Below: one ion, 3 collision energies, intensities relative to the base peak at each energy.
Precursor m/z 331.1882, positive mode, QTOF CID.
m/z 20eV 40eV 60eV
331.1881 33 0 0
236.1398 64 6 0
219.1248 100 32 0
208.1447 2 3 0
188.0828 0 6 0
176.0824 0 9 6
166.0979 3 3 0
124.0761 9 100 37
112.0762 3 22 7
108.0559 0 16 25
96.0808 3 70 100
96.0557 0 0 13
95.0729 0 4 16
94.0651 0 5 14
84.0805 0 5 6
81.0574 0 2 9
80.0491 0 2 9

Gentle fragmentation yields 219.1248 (C11H15N4O+) as the main ion, while stronger fragmentation makes 96.0808 (C6H10N+) the main ion.
1. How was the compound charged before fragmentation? [M+H]+
2. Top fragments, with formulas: 236.1398 C12H18N3O2+, 219.1248 C11H15N4O+, 124.0761 C7H10NO+, 112.0762 C6H10NO+, 108.0559 C5H6N3+, 96.0808 C6H10N+, 96.0557 C4H6N3+, 95.0729 C6H9N+
3. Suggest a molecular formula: C16H22N6O2
4. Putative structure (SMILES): CCCc1nc(CN2CCC(C(=O)Nc3ncccn3)CC2)no1
5. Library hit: 1-[(5-propyl-1,2,4-oxadiazol-3-yl)methyl]-N-(pyrimidin-2-yl)piperidine-4-carboxamide
